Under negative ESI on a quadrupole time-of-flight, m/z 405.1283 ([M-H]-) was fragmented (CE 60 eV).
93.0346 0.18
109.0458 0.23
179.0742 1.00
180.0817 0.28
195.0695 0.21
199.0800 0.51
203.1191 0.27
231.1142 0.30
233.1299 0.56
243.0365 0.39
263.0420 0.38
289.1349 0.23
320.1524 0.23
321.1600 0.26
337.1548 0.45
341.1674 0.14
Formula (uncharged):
C20H23FN2O4S
Assign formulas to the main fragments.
263.0420 C13H10FNO2S-, 233.1299 C13H17N2O2-, 231.1142 C13H15N2O2-, 203.1191 C12H15N2O-, 180.0817 C13H10N-
Moieties:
amide; alcohol; aniline nitrogen; sulfonamide; benzene ring; piperidine; aryl fluoride
Please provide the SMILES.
Cc1ccc(S(=O)(=O)Nc2ccc(C(=O)N3CCC(CO)CC3)cc2)c(F)c1
